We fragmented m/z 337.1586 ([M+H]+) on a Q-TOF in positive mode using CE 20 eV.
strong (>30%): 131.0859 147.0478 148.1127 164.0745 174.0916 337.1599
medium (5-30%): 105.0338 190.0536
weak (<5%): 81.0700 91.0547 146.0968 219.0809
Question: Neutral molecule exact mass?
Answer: 336.1508
Question: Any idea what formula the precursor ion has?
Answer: C17H25N2O3S+
Question: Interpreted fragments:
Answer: 190.0536 C7H12NO3S+, 174.0916 C11H12NO+, 164.0745 C6H14NO2S+, 148.1127 C10H14N+, 147.0478 C6H11O2S+, 146.0968 C10H12N+, 131.0859 C10H11+
Question: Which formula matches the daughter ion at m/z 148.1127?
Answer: C10H14N+
Question: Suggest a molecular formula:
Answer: C17H24N2O3S
Question: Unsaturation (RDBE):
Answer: 7
Question: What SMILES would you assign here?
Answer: O=C(NCC1CCS(=O)(=O)CC1)NCC1CC1c1ccccc1
